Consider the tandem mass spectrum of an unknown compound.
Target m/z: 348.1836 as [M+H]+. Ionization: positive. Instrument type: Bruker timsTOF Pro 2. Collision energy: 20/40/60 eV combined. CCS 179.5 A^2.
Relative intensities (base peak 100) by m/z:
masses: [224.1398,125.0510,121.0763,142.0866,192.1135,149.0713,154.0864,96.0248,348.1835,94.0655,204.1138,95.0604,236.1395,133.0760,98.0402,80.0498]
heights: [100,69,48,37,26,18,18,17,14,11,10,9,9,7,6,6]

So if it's [M+H]+, the molecule itself is 348.1836 - 1.0073 = 347.1763 Da.
40 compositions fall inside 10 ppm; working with C17H22FN5O2 (+1.6 ppm; RDBE 9).
Candidate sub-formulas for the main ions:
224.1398 C11H18N3O2+, loss of C6H5FN2
192.1135 C10H14N3O+, loss of C7H9FN2O
154.0864 C8H12NO2+, loss of C9H11FN4
149.0713 C8H9N2O+, loss of C9H14FN3O
142.0866 C7H12NO2+, loss of C10H11FN4
125.0510 C6H6FN2+, loss of C11H17N3O2
121.0763 C7H9N2+, loss of C10H14FN3O2
96.0248 C5H3FN+, loss of C12H20N4O2
94.0655 C6H8N+, loss of C11H15FN4O2
Fragment-to-structure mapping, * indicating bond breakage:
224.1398 *C1CC(=O)N(CCOC)C1c1cnn(C)c1
154.0864 *CC1CC(=O)N(CCOC)C1*
142.0866 *C1CC(=O)N(CCOC)C1*
125.0510 *CNc1ccc(F)cn1
Our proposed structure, COCCN1C(=O)CC(CNc2ccc(F)cn2)C1c1cnn(C)c1, matches the formula C17H22FN5O2.
